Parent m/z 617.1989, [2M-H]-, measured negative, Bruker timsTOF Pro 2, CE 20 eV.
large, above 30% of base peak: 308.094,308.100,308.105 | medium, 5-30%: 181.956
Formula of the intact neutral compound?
C15H19NO4S
Write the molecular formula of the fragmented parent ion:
C30H37N2O8S2-
